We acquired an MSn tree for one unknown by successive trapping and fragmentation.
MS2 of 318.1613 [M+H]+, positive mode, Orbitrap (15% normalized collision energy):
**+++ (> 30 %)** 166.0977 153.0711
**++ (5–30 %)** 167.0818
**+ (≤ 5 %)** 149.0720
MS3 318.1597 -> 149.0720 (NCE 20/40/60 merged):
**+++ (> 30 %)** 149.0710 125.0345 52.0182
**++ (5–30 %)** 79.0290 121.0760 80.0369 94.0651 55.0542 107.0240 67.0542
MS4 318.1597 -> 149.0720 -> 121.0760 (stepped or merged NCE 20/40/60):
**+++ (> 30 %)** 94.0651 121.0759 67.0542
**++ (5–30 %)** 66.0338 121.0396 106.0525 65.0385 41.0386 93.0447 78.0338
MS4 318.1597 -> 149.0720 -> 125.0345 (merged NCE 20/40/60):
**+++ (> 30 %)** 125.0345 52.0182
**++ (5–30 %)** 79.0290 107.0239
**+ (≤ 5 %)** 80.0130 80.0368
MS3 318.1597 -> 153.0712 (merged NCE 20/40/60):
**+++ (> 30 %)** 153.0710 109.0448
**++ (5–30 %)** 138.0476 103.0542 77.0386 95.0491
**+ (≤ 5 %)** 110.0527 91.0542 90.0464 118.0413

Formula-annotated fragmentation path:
C17H21FN3O2+ -(C8H11N3O)-> C9H10FO+
- Composition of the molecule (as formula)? C17H20FN3O2
- What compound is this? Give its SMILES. c1(OC)ccc(C(C)NC(=O)c2cn3c(n2)CCCC3)cc1F
